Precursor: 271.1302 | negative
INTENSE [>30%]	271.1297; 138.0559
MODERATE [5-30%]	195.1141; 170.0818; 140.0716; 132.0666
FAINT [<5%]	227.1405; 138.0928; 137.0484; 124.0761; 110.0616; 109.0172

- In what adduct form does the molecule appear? [M-H]-
- Possible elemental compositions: C8H16F4N6 (+0.8 ppm), C12H20N2O5 (+0.9 ppm), C13H16N6O (-4.0 ppm), C7H21ClN6O3 (+4.1 ppm), C13H21FN2OS (+5.9 ppm); 16 CHNOPSFCl formulas within 10 ppm
- Elemental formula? C12H20N2O5
- Putative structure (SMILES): CCN1CC(C(=O)N(CCOC)CC(=O)O)CC1=O
- Instrument: Bruker timsTOF Pro 2
- Energy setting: 20 eV
- CCS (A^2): 168.0
